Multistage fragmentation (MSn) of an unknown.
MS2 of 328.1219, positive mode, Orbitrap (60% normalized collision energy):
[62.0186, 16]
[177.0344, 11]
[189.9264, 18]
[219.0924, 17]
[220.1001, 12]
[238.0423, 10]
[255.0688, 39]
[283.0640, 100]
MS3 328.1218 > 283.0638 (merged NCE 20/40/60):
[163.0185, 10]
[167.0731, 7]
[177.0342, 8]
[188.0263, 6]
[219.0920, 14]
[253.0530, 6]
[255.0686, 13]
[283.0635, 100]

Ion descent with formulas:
C18H19ClN3O+ -(C2H7N)-> C16H12ClN2O+
1. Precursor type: [M+H]+
2. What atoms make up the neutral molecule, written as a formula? C18H18ClN3O
3. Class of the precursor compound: Aminoquinolines and derivatives
4. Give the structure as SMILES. c1(Cl)ccc2c(Nc3ccc(O)c(CNCC)c3)ccnc2c1
5. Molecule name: desethylamodiaquine
